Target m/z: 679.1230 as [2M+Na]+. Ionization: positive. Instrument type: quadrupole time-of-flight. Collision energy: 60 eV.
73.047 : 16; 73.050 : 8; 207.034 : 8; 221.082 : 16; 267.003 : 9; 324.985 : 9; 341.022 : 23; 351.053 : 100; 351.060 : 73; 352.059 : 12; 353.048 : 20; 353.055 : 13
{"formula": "C12H16N4O3S2", "rdbe": "7", "smiles": "O=S(C)(=O)N1CCN(Cc2nc3ccsc3c(=O)[nH]2)CC1", "name": "2-[(4-methanesulfonylpiperazin-1-yl)methyl]-3H,4H-thieno[3,2-d]pyrimidin-4-one"}
